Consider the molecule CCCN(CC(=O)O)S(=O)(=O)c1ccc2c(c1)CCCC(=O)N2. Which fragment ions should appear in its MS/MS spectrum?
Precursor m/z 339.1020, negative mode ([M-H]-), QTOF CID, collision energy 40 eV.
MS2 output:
160.077 [100] C10H10NO-
176.072 [3]
224.039 [39] C10H10NO3S-
281.096 [6] C13H17N2O3S-
CCS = 174.2
